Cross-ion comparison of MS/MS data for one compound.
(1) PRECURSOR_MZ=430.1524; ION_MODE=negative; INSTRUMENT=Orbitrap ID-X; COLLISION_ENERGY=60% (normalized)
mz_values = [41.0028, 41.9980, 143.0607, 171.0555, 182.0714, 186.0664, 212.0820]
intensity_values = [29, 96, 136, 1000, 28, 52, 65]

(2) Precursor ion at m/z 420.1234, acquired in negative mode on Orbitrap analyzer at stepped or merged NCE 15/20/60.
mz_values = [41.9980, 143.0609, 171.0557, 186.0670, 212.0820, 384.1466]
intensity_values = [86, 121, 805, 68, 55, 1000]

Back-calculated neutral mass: 385.1542 from 430.1524 as [M+HCOO]-, 385.1540 from 420.1234 as [M+Cl]-.
{"formula": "C22H19N5O2", "fragments": "from the [M+HCOO]- precursor, 212.0820 C12H10N3O-; 186.0664 C10H8N3O-; 41.9980 CNO-", "smiles": "O=C(NCCn1nc(-c2ccccc2)ccc1=O)c1cc(-c2ccccc2)n[nH]1"}
